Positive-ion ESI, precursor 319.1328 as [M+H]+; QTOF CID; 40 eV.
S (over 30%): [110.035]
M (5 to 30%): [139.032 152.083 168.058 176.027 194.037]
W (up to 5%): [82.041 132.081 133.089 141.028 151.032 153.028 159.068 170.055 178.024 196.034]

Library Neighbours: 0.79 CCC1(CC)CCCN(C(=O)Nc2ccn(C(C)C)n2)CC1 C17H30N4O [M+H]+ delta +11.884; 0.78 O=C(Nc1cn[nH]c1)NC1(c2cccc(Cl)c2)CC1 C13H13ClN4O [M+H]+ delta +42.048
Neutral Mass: 318.1247
Candidate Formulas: C16H19ClN4O (+2.5 ppm), C10H20F2N2O7 (+5.2 ppm), C11H19FN6O2S (-6.0 ppm), C11H21F3N2O3S (+9.5 ppm); 55 CHNOPSFCl formulas within 10 ppm
Formula: C16H19ClN4O
Fragments: 194.037 C10H9ClNO+; 176.027 C10H7ClN+; 168.058 C9H11ClN+; 152.083 C7H10N3O+; 151.032 C9H8Cl+; 139.032 C8H8Cl+; 110.035 C4H4N3O+
Smiles: CC(C)n1cc(NC(=O)N2CCc3ccc(Cl)cc3C2)cn1
